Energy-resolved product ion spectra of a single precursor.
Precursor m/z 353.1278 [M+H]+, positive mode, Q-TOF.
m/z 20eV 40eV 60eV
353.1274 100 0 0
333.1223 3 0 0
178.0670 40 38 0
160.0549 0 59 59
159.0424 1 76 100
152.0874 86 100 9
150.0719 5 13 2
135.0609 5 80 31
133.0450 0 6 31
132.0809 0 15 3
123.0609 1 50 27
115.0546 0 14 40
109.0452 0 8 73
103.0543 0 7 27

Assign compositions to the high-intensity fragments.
178.0670 C10H9FNO+; 160.0549 C10H7FN+; 152.0874 C9H11FN+; 135.0609 C9H8F+; 133.0450 C9H6F+; 132.0809 C9H10N+; 123.0609 C8H8F+; 115.0546 C9H7+
Give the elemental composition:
C18H16F4N2O
Structure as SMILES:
O=C(NCc1cccc(C(F)(F)F)c1)N1CCc2c(F)cccc2C1
